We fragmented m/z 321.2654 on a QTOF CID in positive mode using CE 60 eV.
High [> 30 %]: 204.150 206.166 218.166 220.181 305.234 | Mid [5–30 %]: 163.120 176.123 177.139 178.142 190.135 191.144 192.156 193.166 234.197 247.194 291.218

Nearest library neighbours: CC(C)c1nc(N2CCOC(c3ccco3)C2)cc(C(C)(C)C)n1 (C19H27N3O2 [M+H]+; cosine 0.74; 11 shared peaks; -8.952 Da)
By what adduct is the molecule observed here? [M+H]+
Formula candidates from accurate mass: C18H32N4O (+1.6 ppm), C15H33FN4O2 (-2.0 ppm), C16H37N2O2P (-3.6 ppm), C17H37ClN2O (-4.1 ppm), C15H36N4OS (-8.9 ppm); 7 CHNOPSFCl formulas within 10 ppm
Candidate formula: C18H32N4O
Determine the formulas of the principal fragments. 305.234 C17H29N4O+; 220.181 C13H22N3+; 218.166 C13H20N3+; 206.166 C12H20N3+; 204.150 C12H18N3+
Report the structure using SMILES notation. CC(C)(C)c1cc(N2CCN(CCO)CC2)nc(C(C)(C)C)n1
